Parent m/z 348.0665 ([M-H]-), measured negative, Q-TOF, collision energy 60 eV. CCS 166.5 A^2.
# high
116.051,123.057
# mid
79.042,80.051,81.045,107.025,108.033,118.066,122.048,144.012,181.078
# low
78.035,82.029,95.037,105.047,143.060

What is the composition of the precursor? C15H14N3O5S-. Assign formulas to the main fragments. 144.012 C5H6NO2S-, 123.057 C6H7N2O-, 116.051 C8H6N-, 108.033 C5H4N2O-, 80.051 C5H6N-. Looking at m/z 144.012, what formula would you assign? C5H6NO2S-. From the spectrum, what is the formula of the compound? C15H15N3O5S. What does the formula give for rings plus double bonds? 10. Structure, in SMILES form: Cn1cc(S(=O)(=O)N2CC(C(=O)O)c3ccccc32)cc1C(N)=O.
